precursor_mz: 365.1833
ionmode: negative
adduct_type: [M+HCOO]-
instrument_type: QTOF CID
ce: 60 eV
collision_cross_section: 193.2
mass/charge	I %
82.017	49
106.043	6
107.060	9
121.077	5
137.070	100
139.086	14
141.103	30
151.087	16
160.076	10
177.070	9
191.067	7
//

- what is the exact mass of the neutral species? 320.1848
- Precursor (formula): C17H25N4O5-
- Which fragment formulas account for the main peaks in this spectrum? 151.087 C8H11N2O-; 141.103 C7H13N2O-; 139.086 C7H11N2O-; 137.070 C7H9N2O-; 107.060 C6H7N2-
- m/z 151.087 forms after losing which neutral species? C9H14N2O4
- From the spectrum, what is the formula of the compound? C16H24N4O3
- how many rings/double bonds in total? 7
- Candidate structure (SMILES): CC(=O)NC1CCCN(C(=O)Cn2cnc(C(C)C)cc2=O)C1
